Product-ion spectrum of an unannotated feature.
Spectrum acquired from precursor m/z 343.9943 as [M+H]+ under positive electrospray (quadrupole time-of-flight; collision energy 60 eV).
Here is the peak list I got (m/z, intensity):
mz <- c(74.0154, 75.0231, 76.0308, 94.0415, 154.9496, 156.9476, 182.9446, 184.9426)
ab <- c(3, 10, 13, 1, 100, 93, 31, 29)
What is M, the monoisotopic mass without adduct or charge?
342.9878
Molecular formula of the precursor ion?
C13H15BrNO3S+
Major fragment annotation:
182.9446 C7H4BrO+, 154.9496 C6H4Br+, 76.0308 C6H4+, 75.0231 C6H3+
State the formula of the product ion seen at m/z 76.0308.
C6H4+
To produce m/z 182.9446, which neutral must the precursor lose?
C6H11NO2S
State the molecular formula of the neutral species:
C13H14BrNO3S
Rings/DBs:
7
Substructure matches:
ester; amide; methoxy; thioether; benzene ring; aryl bromide
In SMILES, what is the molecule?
O(C)C(=O)C1(NC(=O)c2ccccc2Br)CCSC1
